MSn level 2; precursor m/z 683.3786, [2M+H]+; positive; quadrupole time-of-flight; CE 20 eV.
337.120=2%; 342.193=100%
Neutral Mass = 341.1852
Formula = C18H23N5O2
Fragments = 342.193 C18H24N5O2+
